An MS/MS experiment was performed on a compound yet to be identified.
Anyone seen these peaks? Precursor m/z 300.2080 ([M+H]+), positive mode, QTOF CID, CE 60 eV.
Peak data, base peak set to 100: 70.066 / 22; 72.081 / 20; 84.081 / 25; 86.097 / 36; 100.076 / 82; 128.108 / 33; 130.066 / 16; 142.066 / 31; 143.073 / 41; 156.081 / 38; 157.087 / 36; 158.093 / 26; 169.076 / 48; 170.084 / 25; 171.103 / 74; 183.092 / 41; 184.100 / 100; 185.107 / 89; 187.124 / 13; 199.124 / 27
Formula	C18H25N3O
Smiles	CCc1cc(NCCN2CCCOCC2)c2ccccc2n1
Name	2-ethyl-N-[2-(1,4-oxazepan-4-yl)ethyl]quinolin-4-amine
